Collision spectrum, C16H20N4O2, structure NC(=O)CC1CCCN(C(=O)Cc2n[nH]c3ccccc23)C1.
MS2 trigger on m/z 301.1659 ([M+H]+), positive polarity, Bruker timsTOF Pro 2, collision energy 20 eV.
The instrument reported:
mz <- c(126.092, 301.167, 143.118, 284.140, 159.056, 131.061, 125.108)
intensity <- c(100, 66, 23, 15, 12, 10, 5)
assignment <- c("C7H12NO+", "C16H21N4O2+", "C7H15N2O+", "C16H18N3O2+", "C9H7N2O+", "C8H7N2+", "C7H13N2+")
